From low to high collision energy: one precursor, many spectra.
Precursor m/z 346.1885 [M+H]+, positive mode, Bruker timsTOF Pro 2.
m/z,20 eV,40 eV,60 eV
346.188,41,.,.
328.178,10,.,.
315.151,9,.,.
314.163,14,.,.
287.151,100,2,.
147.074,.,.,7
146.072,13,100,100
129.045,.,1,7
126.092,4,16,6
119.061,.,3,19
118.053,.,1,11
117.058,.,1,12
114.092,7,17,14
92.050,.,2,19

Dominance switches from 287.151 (C15H19N4O2+) to 146.072 (C8H8N3+) across the collision energy range.
FRAGMENTS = 328.178 C17H22N5O2+; 314.163 C16H20N5O2+; 287.151 C15H19N4O2+; 146.072 C8H8N3+; 126.092 C7H12NO+; 119.061 C7H7N2+; 118.053 C7H6N2+; 117.058 C8H7N+
FORMULA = C17H23N5O3
SMILES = n1c(C)c2cccnc2n1CC(=O)N1CCCC1(COC)C(=O)NC
